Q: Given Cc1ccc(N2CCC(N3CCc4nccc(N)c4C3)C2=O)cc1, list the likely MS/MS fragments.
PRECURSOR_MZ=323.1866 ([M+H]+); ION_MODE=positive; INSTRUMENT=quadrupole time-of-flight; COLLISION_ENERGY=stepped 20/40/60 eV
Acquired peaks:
323.187|83.0 C19H23N4O+
215.118|3.7 C13H15N2O+
176.119|2.7 C10H14N3+
172.076|3.7 C11H10NO+
135.092|3.9 C8H11N2+
133.076|14.2 C8H9N2+
132.069|4.4 C8H8N2+
121.077|100.0 C7H9N2+
120.081|3.8 C8H10N+
106.066|2.7 C7H8N+
94.065|26.4 C6H8N+
CCS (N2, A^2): 182.2
